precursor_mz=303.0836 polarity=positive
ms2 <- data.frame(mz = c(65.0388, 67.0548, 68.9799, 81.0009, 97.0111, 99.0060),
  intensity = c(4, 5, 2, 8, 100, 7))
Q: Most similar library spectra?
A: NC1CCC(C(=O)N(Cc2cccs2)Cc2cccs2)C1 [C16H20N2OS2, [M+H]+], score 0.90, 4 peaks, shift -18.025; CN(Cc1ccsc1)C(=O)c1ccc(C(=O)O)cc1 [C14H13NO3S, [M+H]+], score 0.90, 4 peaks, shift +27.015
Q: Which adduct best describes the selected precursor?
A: [M+H]+
Q: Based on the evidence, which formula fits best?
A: C12H18N2O3S2
Q: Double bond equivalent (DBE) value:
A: 5
Q: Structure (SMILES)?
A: CS(=O)(=O)CC1(CNC(=O)NCc2cccs2)CC1
Q: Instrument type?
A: Bruker timsTOF Pro 2
Q: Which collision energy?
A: 60 eV
Q: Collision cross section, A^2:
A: 162.7
